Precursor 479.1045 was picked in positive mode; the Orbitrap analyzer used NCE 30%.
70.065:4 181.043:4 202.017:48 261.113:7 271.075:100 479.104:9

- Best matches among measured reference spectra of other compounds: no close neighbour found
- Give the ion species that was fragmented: [M+H]+
- Formula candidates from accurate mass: C20H22N4O6S2 (-1.8 ppm), C18H22ClF2N4O5P (-2.5 ppm), C22H17F3N2O7 (-3.3 ppm); 232 CHNOPSFCl formulas within 5 ppm
- Give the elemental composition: C20H22N4O6S2
- Label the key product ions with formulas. 271.075 C11H15N2O4S+, 202.017 C7H8NO4S+, 181.043 C8H9N2OS+, 70.065 C4H8N+
- Identify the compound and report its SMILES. COC(=O)c1cc(S(=O)(=O)N2CCCC2C(=O)Nc2nc3ccc(OC)cc3s2)cn1C
